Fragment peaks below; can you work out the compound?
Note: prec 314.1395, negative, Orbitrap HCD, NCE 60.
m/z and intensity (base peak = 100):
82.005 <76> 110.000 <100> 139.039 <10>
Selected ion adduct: [M-H]-. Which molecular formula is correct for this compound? C18H21NO4. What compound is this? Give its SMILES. CCCCc1ccc(NC(=O)c2cc(=O)c(OCC)co2)cc1.
